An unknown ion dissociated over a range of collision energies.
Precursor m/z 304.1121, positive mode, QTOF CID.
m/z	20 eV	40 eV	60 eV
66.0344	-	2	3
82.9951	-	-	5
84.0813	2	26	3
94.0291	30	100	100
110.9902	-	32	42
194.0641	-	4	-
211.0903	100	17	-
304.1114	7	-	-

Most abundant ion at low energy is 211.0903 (C10H15N2OS+); at high energy it is 94.0291 (C5H4NO+).
adduct	[M+H]+
fragments	211.0903 C10H15N2OS+; 110.9902 C5H3OS+; 94.0291 C5H4NO+; 84.0813 C5H10N+
formula	C15H17N3O2S
smiles	O=C(NC1CCN(C(=O)c2cc[nH]c2)CC1)c1ccsc1
